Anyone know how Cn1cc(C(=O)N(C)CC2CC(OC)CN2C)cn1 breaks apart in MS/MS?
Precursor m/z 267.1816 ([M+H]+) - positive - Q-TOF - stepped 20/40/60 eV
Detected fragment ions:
MZ | INTENSITY %
:-: | :-:
109.040 | 100
128.107 | 79
267.182 | 78
96.081 | 27
94.065 | 10
235.156 | 9
82.065 | 6
81.057 | 5
80.050 | 4
68.050 | 2
82.029 | 2
